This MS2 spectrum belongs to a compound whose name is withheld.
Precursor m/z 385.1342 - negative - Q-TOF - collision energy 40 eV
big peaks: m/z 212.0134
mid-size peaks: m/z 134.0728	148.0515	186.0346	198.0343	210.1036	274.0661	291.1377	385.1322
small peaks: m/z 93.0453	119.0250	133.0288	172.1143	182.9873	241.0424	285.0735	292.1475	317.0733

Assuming [M-H]-, subtracting the adduct gives 385.1342 + 1.0073 = 386.1415 Da for the neutral.
Considering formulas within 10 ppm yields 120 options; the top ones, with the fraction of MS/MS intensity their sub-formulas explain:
C17H16F2N8O -0.1 ppm, 97%
C10H24FN8O3PS +0.3 ppm, 98%
C19H22N4O3S +0.6 ppm, 98%
C19H19F5N2O -0.7 ppm, 97%
Fragment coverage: C19H22N4O3S equals C10H24FN8O3PS. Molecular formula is C19H22N4O3S (+0.6 ppm, RDBE 11).
Peak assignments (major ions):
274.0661 C13H12N3O2S-, loss of C6H9NO
212.0134 C7H6N3O3S-, loss of C12H15N
210.1036 C13H12N3-, loss of C6H9NO3S
198.0343 C7H8N3O2S-, loss of C12H13NO
148.0515 C7H6N3O-, loss of C12H15NO2S
Fragment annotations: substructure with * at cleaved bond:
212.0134 *C(=O)Nc1ccc(S(=O)(=O)NC)cn1
These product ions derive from CNS(=O)(=O)c1ccc(NC(=O)N2CC3(CCC3)C2c2ccccc2)nc1, molecular formula C19H22N4O3S.
